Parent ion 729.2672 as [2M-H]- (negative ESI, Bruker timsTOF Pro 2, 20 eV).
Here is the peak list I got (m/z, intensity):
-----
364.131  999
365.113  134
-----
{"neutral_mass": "365.1376", "formula": "C20H19N3O4"}
